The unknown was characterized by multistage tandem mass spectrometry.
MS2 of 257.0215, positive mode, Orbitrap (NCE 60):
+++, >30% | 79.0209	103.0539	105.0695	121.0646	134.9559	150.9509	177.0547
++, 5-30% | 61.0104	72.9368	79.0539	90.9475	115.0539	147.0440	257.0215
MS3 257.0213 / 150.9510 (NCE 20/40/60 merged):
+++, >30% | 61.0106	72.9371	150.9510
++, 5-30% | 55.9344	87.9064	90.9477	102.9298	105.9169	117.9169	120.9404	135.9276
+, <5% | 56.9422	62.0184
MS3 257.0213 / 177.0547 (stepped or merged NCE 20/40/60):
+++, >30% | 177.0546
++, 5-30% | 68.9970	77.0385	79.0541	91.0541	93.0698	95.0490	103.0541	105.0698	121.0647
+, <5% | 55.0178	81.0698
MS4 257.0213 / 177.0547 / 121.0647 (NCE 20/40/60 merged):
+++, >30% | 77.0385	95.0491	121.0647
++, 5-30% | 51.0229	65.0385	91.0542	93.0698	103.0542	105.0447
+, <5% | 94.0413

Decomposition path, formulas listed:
C10H10O6P+, minus HO3P gives C10H9O3+, minus C2O2 gives C8H9O+
ADDUCT	[M+H]+
FORMULA	C10H9O6P
CLASS	Phenylpropanoids and polyketides > Coumarins and derivatives
SMILES	Cc1cc(=O)oc2cc(OP(=O)(O)O)ccc12
NAME	4-Methylumbelliferyl phosphate
